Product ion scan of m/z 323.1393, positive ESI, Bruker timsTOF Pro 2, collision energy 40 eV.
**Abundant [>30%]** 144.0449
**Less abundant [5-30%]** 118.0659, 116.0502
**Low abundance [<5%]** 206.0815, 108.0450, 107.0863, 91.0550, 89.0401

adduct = [M+H]+
formula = C19H18N2O3
fragments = 144.0449 C9H6NO+; 118.0659 C8H8N+; 116.0502 C8H6N+
groups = carboxylic acid; amide; benzene ring; indole
smiles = CC(C)(C(=O)O)c1ccc(NC(=O)c2ccc3[nH]ccc3c2)cc1
